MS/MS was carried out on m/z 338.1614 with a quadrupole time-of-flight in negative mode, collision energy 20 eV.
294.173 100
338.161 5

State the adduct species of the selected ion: [M-H]-. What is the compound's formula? C18H21N5O2. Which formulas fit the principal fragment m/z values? 294.173 C17H20N5-. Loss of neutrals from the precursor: CO2 (carbon dioxide) to 294.173. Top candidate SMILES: c12nc(C=Cc3ccnn3CCC)cc(C(=O)O)c1cnn2C(C)C.
